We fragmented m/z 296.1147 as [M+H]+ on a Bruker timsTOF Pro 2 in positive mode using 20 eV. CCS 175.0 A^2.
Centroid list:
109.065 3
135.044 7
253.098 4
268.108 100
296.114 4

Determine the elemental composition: C15H13N5O2. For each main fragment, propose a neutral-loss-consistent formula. 135.044 C8H7O2+. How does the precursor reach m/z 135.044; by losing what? C7H7N5. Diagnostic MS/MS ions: 135.044 = methylenedioxybenzyl or methoxybenzoyl. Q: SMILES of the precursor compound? COc1cccc(C(=O)Nc2ccc(-c3nnn[nH]3)cc2)c1. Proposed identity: 3-methoxy-N-[4-(1H-1,2,3,4-tetrazol-5-yl)phenyl]benzamide.
